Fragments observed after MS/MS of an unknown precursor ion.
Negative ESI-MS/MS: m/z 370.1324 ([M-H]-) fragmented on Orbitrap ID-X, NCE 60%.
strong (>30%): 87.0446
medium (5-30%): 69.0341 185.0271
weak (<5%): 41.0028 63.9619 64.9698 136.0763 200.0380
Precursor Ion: C17H24NO6S-
Fragments: 185.0271 C8H9O3S-, 87.0446 C4H7O2-, 69.0341 C4H5O-
Formula: C17H25NO6S
Smiles: COCc1cccc(S(=O)(=O)N2CCC(O)(C(C)(C)C(=O)O)CC2)c1
